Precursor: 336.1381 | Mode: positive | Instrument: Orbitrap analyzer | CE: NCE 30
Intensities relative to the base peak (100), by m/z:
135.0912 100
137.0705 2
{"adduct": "[M+H]+", "neutral_mass": "335.1304", "formula": "C16H21N3O3S", "smiles": "CCOc1ccccc1S(=O)(=O)NCc1cc(C2CC2)n(C)n1"}
